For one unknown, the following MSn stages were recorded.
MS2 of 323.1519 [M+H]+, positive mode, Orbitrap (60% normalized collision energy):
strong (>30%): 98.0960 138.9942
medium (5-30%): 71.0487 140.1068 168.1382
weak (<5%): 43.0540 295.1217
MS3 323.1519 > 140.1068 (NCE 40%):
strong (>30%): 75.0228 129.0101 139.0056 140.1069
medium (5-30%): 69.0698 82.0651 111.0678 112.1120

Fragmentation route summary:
C17H24ClN2O2+ -(C9H10ClNO)-> C8H14NO+
{"formula": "C17H23ClN2O2", "smiles": "O=C(NCC1CCN(C2CCOC2)CC1)c1ccccc1Cl"}
